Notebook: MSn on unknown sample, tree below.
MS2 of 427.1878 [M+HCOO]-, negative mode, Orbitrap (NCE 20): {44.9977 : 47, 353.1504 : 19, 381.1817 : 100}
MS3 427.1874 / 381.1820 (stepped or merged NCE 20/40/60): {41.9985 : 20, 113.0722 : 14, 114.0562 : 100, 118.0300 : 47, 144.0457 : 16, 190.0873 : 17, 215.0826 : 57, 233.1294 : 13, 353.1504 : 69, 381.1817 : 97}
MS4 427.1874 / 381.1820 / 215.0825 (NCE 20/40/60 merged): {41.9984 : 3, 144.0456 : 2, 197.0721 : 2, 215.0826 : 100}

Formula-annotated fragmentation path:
C23H27N2O6-, minus CH2O2 gives C22H25N2O4-, minus C10H14O2 gives C12H11N2O2-
Candidate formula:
C22H26N2O4
Elucidated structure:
CCOc1ccccc1C(=O)N1CCCC1C(=O)NCCc1ccc(O)cc1
